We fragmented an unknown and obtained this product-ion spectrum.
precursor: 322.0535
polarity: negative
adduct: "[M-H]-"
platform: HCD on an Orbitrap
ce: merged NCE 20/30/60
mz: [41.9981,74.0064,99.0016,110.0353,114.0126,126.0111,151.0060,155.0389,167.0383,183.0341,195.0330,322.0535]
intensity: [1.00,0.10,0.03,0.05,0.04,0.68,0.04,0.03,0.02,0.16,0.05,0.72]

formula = C13H14ClN5OS
smiles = C1(NC(=O)Nc2cccc(Cl)c2)CN(c2nnc(C)s2)C1
